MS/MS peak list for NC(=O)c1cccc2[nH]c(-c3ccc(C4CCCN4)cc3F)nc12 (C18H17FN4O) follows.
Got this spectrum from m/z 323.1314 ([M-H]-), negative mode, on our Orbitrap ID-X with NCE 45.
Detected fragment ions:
#mz,rel_int (%)
323.130,100
280.124,88
41.998,35
252.093,32
278.109,27
295.099,22
305.120,17
